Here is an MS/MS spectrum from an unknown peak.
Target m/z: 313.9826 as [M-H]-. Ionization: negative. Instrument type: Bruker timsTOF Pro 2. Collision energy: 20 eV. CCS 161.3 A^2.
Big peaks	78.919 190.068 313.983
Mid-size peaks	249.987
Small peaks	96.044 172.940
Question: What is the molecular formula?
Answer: C12H11BrFNO3
Question: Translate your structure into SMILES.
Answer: c1(F)cc(Br)cc(C(=O)N2CCCC2C(=O)O)c1
